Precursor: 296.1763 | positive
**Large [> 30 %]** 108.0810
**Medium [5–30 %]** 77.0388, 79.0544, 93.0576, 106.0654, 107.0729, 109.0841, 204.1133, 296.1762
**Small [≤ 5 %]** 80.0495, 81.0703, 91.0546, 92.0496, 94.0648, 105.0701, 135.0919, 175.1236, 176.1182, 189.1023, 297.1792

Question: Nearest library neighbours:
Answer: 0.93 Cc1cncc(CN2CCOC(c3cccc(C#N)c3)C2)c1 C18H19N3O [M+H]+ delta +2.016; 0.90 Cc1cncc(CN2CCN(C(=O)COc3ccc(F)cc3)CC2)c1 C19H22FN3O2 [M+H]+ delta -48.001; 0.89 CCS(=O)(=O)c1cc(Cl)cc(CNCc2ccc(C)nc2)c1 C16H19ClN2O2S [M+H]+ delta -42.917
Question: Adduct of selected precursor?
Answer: [M+H]+
Question: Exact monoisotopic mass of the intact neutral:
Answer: 295.1685
Question: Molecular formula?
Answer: C18H21N3O
Question: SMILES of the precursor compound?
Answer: Cc1cncc(CN2CCNC(=O)C2c2ccccc2C)c1
Question: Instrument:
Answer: Bruker timsTOF Pro 2
Question: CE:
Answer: 20/40/60 eV combined
Question: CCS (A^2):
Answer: 167.9
